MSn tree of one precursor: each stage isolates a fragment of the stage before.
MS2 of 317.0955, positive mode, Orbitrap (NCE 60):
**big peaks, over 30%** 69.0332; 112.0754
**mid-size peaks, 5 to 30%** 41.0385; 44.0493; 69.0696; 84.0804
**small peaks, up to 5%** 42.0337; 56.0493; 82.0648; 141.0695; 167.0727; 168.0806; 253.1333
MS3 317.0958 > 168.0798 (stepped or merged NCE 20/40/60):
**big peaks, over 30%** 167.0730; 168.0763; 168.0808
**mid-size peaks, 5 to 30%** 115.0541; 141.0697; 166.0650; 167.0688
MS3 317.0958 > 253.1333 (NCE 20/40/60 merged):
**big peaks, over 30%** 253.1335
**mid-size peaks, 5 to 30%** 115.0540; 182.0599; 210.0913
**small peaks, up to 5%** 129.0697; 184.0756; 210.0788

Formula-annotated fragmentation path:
C16H17N2O3S+ -(C4H7NO3S)-> C12H10N+
C16H17N2O3S+ -(O2S)-> C16H17N2O+
Question: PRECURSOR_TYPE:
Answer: [M+H]+
Question: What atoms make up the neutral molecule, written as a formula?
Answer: C16H16N2O3S
Question: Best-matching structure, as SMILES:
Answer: O=C1CCCN1CCN1c2cccc3cccc(c23)S1(=O)=O
